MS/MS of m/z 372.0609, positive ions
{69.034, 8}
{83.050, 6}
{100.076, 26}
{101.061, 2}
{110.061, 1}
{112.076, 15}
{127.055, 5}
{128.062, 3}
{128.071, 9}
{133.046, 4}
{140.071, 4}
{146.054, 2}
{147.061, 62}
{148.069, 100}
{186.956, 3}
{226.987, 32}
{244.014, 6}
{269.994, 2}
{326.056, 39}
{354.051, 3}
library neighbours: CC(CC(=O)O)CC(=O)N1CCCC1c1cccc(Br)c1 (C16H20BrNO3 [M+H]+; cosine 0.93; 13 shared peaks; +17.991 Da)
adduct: [M+H]+
neutral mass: 371.0532
formula: C16H19BrFNO3
neutral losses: CH2O2 (formic acid (or H2O + CO)) to 326.056
smiles: CC(CC(=O)O)CC(=O)N1CCCC1c1cc(F)cc(Br)c1
instrument: Bruker timsTOF Pro 2
collision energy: 40 eV
ccs: 176.1
